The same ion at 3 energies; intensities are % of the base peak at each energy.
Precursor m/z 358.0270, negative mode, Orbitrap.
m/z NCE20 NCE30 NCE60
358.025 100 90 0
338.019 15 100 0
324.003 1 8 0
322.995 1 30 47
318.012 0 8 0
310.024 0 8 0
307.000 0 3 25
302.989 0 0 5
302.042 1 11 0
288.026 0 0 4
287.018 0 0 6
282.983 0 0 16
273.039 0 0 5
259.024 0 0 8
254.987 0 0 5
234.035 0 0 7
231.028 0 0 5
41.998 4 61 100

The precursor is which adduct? [M-H]-. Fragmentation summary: 338.019 C16H8ClF3NO2-; 322.995 C15H5ClF3NO2-; 307.000 C15H5ClF3NO-; 302.042 C16H7F3NO2-; 41.998 CNO-. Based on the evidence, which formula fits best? C16H10ClF4NO2. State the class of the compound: Indolines. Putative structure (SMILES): FC(F)(F)c1ccc2c(c1)NC(=O)C2(F)c1cc(Cl)ccc1OC. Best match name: Flindokalner.
